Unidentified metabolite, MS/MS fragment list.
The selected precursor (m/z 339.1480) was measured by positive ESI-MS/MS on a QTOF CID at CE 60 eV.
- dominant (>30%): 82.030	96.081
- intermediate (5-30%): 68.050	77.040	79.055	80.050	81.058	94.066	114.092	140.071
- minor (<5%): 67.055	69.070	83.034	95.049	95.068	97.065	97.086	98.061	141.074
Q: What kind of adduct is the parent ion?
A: [M+H]+
Q: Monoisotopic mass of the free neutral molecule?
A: 338.1397
Q: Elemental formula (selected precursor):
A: C17H24ClN2O3+
Q: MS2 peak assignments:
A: 140.071 C7H10NO2+; 96.081 C6H10N+; 82.030 C4H4NO+
Q: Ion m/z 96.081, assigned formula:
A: C6H10N+
Q: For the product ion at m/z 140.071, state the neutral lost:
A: C10H14ClNO
Q: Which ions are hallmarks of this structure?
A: 77.040 = phenyl
Q: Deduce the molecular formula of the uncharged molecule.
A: C17H23ClN2O3
Q: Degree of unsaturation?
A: 7
Q: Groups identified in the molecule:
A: urea, benzene ring, morpholine, aryl chloride
Q: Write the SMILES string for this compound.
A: CCC(CNC(=O)N1CC2CCC(C1)O2)Oc1ccccc1Cl
